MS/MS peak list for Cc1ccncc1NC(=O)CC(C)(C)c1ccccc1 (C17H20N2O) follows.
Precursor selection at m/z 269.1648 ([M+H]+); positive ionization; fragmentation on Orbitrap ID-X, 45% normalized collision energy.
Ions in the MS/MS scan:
109.0756 -- 100 / 135.0549 -- 8 / 119.0851 -- 7 / 269.1650 -- 7 / 151.0862 -- 5 / 110.0596 -- 4 / 149.0706 -- 3
